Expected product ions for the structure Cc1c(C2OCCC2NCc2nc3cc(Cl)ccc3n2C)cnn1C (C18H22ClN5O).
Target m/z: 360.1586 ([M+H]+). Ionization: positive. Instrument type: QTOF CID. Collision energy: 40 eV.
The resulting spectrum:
**faint (0-5%)** 176.119,181.121,133.076,147.091,121.076
**moderate (5-30%)** 109.077,151.110,167.038,162.103,163.110,150.103,137.071
**intense (30-100%)** 179.038
